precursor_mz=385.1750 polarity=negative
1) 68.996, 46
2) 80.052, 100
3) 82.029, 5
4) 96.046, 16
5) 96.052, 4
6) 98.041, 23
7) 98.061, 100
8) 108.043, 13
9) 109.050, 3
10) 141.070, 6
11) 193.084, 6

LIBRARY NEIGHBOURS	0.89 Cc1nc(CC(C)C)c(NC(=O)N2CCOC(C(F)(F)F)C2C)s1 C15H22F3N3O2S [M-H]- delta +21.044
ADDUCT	[M-H]-
FORMULA	C19H25F3N2O3
GROUPS	urea, benzene ring, morpholine, trifluoromethyl
NAME	3-methyl-N-[(4-phenyloxan-4-yl)methyl]-2-(trifluoromethyl)morpholine-4-carboxamide
SMILES	CC1C(C(F)(F)F)OCCN1C(=O)NCC1(c2ccccc2)CCOCC1
INSTRUMENT	Bruker timsTOF Pro 2
COLLISION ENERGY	60 eV
CCS	187.2
